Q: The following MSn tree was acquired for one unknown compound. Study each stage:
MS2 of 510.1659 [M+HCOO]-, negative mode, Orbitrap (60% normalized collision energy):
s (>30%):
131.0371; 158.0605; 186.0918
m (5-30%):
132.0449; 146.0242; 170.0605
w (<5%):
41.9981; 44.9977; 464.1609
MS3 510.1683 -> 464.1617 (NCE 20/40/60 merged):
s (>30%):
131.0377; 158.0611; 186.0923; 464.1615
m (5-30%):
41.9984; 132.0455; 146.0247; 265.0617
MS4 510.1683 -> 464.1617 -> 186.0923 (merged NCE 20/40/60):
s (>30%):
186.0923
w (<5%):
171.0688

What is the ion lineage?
C29H24N3O6- -(CH2O2)-> C28H22N3O4- -(C16H10N2O3)-> C12H12NO-
Formula	C28H23N3O4
Smiles	O=C1Nc2ccccc2C1C1CCN(C(=O)c2cccc(N3C(=O)c4ccccc4C3=O)c2)CC1
